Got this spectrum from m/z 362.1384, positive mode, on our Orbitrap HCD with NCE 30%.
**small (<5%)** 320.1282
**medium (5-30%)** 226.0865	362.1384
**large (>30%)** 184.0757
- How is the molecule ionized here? [M+H]+
- Neutral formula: C22H19NO4
- Please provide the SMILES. CC(=O)Oc1ccc(C(c2ccc(OC(C)=O)cc2)c2ccccn2)cc1
- Name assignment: bisacodyl
